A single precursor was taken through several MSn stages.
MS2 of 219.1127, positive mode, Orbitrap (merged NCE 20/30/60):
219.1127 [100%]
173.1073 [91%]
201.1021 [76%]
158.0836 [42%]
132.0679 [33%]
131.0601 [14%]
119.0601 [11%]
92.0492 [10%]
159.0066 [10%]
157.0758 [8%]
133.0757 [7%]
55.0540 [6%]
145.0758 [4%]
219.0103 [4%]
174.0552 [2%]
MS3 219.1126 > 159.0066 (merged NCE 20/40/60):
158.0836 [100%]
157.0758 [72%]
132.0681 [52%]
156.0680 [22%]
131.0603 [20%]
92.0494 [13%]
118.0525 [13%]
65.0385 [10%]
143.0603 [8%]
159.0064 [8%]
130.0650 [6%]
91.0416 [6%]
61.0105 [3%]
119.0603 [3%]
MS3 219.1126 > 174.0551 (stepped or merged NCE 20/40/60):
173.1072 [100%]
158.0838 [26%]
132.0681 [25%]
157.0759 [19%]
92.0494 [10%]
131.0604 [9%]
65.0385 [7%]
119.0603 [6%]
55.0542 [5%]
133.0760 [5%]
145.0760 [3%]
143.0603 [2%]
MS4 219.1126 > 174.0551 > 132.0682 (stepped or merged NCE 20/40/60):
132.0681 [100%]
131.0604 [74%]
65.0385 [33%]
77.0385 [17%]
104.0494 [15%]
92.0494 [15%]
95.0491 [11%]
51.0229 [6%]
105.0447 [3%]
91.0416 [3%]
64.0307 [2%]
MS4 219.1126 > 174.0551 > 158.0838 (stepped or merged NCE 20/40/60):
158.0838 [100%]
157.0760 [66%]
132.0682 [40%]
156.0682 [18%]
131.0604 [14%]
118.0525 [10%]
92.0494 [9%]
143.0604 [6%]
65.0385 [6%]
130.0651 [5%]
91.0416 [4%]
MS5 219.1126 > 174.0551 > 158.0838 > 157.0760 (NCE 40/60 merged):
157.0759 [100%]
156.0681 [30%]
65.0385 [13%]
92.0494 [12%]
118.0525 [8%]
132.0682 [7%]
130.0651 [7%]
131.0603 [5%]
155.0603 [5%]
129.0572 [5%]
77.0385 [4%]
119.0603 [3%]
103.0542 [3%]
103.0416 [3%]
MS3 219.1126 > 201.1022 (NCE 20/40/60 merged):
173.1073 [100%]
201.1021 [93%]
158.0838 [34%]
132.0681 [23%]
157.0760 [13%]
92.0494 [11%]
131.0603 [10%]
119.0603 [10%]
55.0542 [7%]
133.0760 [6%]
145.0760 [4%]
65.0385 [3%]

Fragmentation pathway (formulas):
C12H15N2O2+ -(C2H7N)-> C10H8NO2+
C12H15N2O2+ -(H2O)-> C12H13N2O+
1. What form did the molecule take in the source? [M+H]+
2. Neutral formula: C12H14N2O2
3. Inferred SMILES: CC(C)(Cc1nc2ccccc2[nH]1)C(=O)O
